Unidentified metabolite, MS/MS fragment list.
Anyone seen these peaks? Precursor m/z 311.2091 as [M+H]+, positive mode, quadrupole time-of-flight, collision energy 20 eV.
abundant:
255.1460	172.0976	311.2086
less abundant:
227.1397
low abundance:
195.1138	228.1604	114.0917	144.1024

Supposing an [M+H]+ ion, M works out to 311.2091 - 1.0073 = 310.2018 Da.
Within 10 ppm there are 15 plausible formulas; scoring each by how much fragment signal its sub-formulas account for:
C12H27FN4O4 +0.6 ppm, 72%
C13H23FN8 -3.7 ppm, 96%
C15H26N4O3 +4.3 ppm, 100%
C13H28F2N4S +5.0 ppm, 96%
C9H27N8O2P +7.6 ppm, 100%
Parsimony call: C15H26N4O3 (+4.3 ppm, RDBE 5) beats C9H27N8O2P, which covers the fragments equally but needs more heteroatom kinds.
Candidate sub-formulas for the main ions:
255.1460 C11H19N4O3+, loss of butene (C4H8)
228.1604 C12H22NO3+, loss of C3H5N3
172.0976 C8H14NO3+, loss of C7H13N3
Substructure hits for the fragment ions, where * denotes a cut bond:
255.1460 *OC(=O)C1(COC)CCCN1Cc1cnnn1C
228.1604 *CN1CCCC1(COC)C(=O)OC(C)(C)C
172.0976 *CN1CCCC1(COC)C(=O)O*
The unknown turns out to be tert-butyl 2-(methoxymethyl)-1-[(1-methyl-1H-1,2,3-triazol-5-yl)methyl]pyrrolidine-2-carboxylate; its formula is C15H26N4O3 and its SMILES is COCC1(C(=O)OC(C)(C)C)CCCN1Cc1cnnn1C.
